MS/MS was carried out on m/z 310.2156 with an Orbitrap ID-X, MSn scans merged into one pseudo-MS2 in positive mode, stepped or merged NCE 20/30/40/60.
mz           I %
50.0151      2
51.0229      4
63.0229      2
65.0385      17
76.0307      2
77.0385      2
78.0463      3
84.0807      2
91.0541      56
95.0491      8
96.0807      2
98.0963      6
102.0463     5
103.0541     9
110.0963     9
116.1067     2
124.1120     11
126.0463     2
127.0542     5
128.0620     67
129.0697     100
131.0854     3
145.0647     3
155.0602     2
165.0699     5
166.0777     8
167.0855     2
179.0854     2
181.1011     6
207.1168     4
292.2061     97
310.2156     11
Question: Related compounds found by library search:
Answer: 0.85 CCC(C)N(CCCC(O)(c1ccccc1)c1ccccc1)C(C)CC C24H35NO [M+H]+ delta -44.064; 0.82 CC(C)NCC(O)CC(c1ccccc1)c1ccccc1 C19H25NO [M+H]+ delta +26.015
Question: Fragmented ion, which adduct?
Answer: [M+H]+
Question: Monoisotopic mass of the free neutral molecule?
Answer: 309.2093
Question: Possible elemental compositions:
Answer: C13H31N3O3S (-0.9 ppm), C11H25F2N7O (-1.8 ppm), C21H27NO (-3.0 ppm); 8 CHNOPSFCl formulas within 5 ppm
Question: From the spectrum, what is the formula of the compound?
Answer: C21H27NO
Question: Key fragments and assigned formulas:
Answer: 292.2061 C21H26N+, 129.0697 C10H9+, 128.0620 C10H8+
Question: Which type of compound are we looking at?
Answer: Benzene and substituted derivatives / Diphenylmethanes
Question: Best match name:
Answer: Diphenidol
Question: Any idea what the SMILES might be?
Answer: OC(CCCN1CCCCC1)(c1ccccc1)c1ccccc1
